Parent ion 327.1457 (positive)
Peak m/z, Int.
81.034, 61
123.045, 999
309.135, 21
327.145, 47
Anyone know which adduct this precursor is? [M+H]+
Candidate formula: C17H18N4O3
Any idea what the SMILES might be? Cc1cc(C(=O)Nc2cccc(OCCn3cncn3)c2)c(C)o1
Instrument: Bruker timsTOF Pro 2
CE: 20/40/60 eV combined
Collision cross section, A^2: 174.4
